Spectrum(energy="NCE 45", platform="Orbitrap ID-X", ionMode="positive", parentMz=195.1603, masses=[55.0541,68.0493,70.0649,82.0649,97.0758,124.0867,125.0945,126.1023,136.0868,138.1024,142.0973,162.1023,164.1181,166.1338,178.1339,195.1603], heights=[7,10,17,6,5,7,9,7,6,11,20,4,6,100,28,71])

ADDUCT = [M+H]+
FORMULA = C10H18N4
FRAGMENTS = 178.1339 C10H16N3+, 166.1338 C9H16N3+, 70.0649 C4H8N+
GROUPS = primary amine
SMILES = c1(C(C)C)nnc2n1CC(CN)CC2
